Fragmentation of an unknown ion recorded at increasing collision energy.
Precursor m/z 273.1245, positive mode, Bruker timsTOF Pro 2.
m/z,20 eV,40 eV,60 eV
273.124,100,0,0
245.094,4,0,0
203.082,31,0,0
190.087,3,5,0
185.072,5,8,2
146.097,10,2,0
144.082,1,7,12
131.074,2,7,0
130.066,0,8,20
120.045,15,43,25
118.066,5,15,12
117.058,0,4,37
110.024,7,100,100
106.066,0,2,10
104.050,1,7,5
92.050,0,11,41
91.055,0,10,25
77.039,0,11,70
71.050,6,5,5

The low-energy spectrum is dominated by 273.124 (C15H17N2O3+), the high-energy spectrum by 110.024 (C5H4NO2+).
{"adduct": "[M+H]+", "fragments": "203.082 C11H11N2O2+; 146.097 C10H12N+; 144.082 C10H10N+; 130.066 C9H8N+; 120.045 C7H6NO+; 118.066 C8H8N+; 117.058 C8H7N+; 110.024 C5H4NO2+", "formula": "C15H16N2O3", "smiles": "Cc1cc(C(=O)N(c2ccccc2)C2CCOC2)no1", "name": "5-methyl-N-(oxolan-3-yl)-N-phenyl-1,2-oxazole-3-carboxamide"}
